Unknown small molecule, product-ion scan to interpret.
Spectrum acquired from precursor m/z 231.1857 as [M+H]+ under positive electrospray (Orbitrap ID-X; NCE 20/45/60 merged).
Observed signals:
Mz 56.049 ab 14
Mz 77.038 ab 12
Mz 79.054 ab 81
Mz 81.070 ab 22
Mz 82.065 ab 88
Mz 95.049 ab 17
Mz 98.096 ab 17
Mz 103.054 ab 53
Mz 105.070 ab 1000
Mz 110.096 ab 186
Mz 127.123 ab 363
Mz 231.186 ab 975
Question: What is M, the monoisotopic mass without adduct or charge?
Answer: 230.1783
Question: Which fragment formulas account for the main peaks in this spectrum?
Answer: 127.123 C7H15N2+, 110.096 C7H12N+, 105.070 C8H9+
Question: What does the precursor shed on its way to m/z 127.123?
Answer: C8H8
Question: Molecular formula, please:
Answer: C15H22N2
Question: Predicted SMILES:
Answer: CC(NC1CN2CCC1CC2)c1ccccc1
